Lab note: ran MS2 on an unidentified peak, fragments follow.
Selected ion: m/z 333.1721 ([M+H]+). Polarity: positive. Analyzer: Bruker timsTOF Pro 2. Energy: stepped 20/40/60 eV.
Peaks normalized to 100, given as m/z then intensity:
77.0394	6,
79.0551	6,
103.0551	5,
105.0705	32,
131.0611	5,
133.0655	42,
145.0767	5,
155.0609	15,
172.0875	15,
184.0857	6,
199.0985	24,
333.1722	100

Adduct [M+H]+ -> M = 333.1721 - 1.0073 = 332.1648 Da
We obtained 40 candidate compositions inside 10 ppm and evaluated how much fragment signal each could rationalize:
C17H21FN4O2 -0.1 ppm, 96%
C20H20N4O +3.3 ppm, 96%
C10H18F2N10O +4.6 ppm, 96%
Result: C20H20N4O (+3.3 ppm, RDBE 13). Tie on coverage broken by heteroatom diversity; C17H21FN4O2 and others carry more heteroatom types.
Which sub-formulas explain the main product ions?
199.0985 C11H11N4+, loss of C9H10O
172.0875 C10H10N3+, loss of C10H11NO
155.0609 C10H7N2+, loss of C10H14N2O
145.0767 C9H9N2+, loss of C11H12N2O
133.0655 C9H9O+, loss of C11H12N4
105.0705 C8H9+, loss of C12H12N4O
77.0394 C6H5+, loss of C14H16N4O; phenyl
Interpreted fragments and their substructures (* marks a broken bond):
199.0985 *N1CCc2nc[nH]c2C1c1cccnc1
172.0875 *Cc1nc[nH]c1C(*)c1cccnc1
133.0655 *C(=O)c1cc(C)cc(C)c1
105.0705 *c1cc(C)cc(C)c1
The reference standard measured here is 3-[5-(3,5-dimethylbenzoyl)-3H,4H,5H,6H,7H-imidazo[4,5-c]pyridin-4-yl]pyridine, C20H20N4O, C1(c2cccnc2)c2[nH]cnc2CCN1C(=O)c1cc(C)cc(C)c1.
